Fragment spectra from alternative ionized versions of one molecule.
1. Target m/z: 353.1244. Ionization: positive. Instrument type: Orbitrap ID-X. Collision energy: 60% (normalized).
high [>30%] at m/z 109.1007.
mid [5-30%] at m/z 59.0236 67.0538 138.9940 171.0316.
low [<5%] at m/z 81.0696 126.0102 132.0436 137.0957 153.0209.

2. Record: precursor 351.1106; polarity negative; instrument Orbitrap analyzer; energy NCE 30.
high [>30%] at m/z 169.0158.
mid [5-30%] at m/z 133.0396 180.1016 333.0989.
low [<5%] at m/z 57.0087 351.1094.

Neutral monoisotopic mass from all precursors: 352.1171 from 353.1244 as [M+H]+; 352.1179 from 351.1106 as [M-H]-.
1. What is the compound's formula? C17H21ClN2O4
2. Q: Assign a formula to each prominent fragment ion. from the [M-H]- precursor, 333.0989 C17H18ClN2O3-; 180.1016 C10H14NO2-; 169.0158 C7H6ClN2O-; 133.0396 C7H5N2O-; 57.0087 CHN2O-
3. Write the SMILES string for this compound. CC1(C(=O)O)CCC(C(=O)NNC(=O)c2ccccc2Cl)C1(C)C
4. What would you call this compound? 3-{[2-(2-chlorobenzoyl)hydrazino]carbonyl}-1,2,2-trimethylcyclopentanecarboxylic acid
